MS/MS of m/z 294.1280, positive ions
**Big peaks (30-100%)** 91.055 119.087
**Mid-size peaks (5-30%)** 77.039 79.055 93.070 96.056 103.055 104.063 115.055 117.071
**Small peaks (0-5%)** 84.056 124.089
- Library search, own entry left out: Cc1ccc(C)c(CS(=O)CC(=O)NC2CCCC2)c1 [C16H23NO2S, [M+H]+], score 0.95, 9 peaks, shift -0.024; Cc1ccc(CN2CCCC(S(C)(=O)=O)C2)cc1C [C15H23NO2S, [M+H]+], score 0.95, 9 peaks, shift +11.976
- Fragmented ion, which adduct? [M+H]+
- Exact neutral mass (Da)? 293.1198
- Identify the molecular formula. C14H19N3O2S
- Determine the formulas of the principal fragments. 119.087 C9H11+, 117.071 C9H9+, 104.063 C8H8+, 103.055 C8H7+, 96.056 C4H6N3+, 93.070 C7H9+, 91.055 C7H7+, 77.039 C6H5+
- Calc. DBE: 7
- Canonical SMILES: CCn1c(C)nnc1S(=O)(=O)Cc1cc(C)ccc1C
- Which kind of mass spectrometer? Bruker timsTOF Pro 2
- CE: 60 eV
